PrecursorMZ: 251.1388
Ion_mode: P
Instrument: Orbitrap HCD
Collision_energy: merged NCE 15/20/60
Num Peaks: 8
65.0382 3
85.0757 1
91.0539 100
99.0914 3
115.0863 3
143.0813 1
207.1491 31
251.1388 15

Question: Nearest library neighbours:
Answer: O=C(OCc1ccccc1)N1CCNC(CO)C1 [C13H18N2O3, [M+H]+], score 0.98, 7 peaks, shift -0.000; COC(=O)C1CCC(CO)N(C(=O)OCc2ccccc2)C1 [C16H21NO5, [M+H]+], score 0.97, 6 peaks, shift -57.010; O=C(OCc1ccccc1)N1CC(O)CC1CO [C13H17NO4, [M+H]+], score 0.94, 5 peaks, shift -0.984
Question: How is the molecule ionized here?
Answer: [M+H]+
Question: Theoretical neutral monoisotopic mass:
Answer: 250.1317
Question: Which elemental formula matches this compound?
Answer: C13H18N2O3
Question: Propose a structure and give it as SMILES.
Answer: N1CCN(C(=O)OCc2ccccc2)C(CO)C1
